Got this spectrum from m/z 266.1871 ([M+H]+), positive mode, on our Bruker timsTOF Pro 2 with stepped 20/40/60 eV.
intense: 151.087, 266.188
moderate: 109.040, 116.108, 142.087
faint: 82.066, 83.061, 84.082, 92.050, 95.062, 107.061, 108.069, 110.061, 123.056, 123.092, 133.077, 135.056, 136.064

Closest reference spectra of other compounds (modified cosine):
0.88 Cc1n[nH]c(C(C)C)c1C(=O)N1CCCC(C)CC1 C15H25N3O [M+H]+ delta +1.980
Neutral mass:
265.1790
Formula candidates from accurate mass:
C7H23N9S (+0.4 ppm), C14H23N3O2 (+3.0 ppm), C13H28ClNO2 (-3.9 ppm), C9H24ClN7 (+6.2 ppm); 8 CHNOPSFCl formulas within 10 ppm
What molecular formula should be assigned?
C14H23N3O2
Present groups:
amide; methoxy; piperidine; pyrazole
Compound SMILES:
COC1CCCN(C(=O)c2c(C)n[nH]c2C(C)C)C1
